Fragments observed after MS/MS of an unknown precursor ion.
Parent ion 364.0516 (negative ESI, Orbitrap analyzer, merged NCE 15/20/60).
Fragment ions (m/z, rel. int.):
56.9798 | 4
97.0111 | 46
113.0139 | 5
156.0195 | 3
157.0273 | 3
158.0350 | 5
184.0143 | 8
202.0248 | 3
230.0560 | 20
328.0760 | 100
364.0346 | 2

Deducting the [M+Cl]- adduct from the precursor gives 364.0516 - 34.9694 = 329.0822 Da.
How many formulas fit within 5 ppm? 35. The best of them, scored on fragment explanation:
C8H16F5N3O3S -3.2 ppm, 67%
C16H15N3O3S -3.7 ppm, 100%
C10H14F3N3O6 -3.9 ppm, 61%
C14H9F2N7O -4.5 ppm, 75%
C8H17ClFN7O2S -4.6 ppm, 91%
Since C16H15N3O3S explains more fragment intensity than any rival, it was chosen (-3.7 ppm, RDBE 11).
Interpretation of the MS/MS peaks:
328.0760 C16H14N3O3S-, loss of hydrogen chloride (ClH)
230.0560 C11H8N3O3-, loss of C5H7ClS
184.0143 C9H2N3O2-, loss of C7H13ClOS
158.0350 C8H4N3O-, loss of C8H11ClO2S
156.0195 C8H2N3O-, loss of C8H13ClO2S
113.0139 C7HN2-, loss of C9H14ClNO3S
97.0111 C5H5S-, loss of C11H10ClN3O3
Substructures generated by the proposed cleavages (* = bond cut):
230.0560 *C(=O)Nc1ccn2ncc(C(=O)OCC)c2c1
184.0143 *C(=O)Nc1ccn2ncc(C(*)=O)c2c1
113.0139 *c1ccn2ncc(*)c2c1
97.0111 *c1cc(C)cs1
Identified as CCOC(=O)c1cnn2ccc(NC(=O)c3cc(C)cs3)cc12 (molecular formula C16H15N3O3S).
